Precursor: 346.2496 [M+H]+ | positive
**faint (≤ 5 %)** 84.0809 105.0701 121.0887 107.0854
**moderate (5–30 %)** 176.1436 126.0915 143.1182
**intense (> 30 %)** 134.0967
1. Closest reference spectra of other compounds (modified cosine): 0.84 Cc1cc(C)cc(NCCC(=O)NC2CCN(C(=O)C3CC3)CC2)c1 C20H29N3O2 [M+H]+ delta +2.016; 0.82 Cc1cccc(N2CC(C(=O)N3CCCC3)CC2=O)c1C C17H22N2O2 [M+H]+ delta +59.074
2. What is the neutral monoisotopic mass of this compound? 345.2416
3. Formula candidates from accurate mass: C13H31N9S (0.0 ppm), C17H32FN3O3 (-1.3 ppm), C20H31N3O2 (+2.0 ppm); 15 CHNOPSFCl formulas within 10 ppm
4. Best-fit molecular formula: C20H31N3O2
5. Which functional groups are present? amide; aniline nitrogen; benzene ring; piperidine
6. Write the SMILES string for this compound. CC(=O)N1CCC(NC(=O)CN(c2cc(C)ccc2C)C(C)C)CC1
7. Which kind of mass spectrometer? Bruker timsTOF Pro 2
8. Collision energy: 40 eV
9. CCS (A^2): 188.3
